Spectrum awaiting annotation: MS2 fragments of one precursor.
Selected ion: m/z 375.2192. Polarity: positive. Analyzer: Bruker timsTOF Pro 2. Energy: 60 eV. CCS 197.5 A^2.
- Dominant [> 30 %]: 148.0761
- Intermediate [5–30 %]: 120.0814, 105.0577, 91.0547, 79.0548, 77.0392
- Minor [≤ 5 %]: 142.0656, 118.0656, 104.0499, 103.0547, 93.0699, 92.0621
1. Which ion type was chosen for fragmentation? [M+H]+
2. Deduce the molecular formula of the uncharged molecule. C23H26N4O
3. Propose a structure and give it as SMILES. CN(C)c1ccc(C(=O)N2CCN(Cc3cccc4cccnc34)CC2)cc1
